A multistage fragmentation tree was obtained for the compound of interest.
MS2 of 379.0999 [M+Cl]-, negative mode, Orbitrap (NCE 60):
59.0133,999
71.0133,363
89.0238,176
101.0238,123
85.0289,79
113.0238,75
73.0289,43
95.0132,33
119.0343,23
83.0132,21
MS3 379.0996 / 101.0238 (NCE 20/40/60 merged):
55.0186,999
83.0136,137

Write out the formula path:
C12H24ClO11-, minus C8H19ClO8 gives C4H5O3-
Write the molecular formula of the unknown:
C12H24O11
What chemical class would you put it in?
Lipids and lipid-like molecules > Fatty Acyls > Fatty acyl glycosides
Q: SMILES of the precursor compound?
OCC(O)C(O)C(OC1OC(CO)C(O)C(O)C1O)C(O)CO
Occurrence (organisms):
Helianthus annuus
